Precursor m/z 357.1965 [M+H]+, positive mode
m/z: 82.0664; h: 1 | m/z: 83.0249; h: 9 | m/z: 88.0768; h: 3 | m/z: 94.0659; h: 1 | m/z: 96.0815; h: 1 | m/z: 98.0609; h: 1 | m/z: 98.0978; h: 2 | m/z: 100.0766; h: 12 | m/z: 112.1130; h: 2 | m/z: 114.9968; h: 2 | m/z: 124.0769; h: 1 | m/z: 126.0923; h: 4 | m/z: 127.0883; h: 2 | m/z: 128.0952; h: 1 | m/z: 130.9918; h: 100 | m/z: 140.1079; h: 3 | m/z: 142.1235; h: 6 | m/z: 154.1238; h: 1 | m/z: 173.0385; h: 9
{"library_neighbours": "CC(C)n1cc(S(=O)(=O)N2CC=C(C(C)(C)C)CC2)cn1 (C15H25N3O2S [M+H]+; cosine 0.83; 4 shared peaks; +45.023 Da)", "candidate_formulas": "C18H29ClF4 (-0.5 ppm), C17H34Cl2O3 (+2.0 ppm), C16H28N4O3S (+2.8 ppm); 46 CHNOPSFCl formulas within 10 ppm", "formula": "C16H28N4O3S", "diagnostic_ions": "100.0766 = methylene-morpholinium", "name": "4-(4-ethyl-1-{[1-(propan-2-yl)-1H-pyrazol-4-yl]sulfonyl}pyrrolidin-3-yl)morpholine", "smiles": "CCC1CN(S(=O)(=O)c2cnn(C(C)C)c2)CC1N1CCOCC1", "instrument": "Bruker timsTOF Pro 2", "collision_energy": "60 eV"}
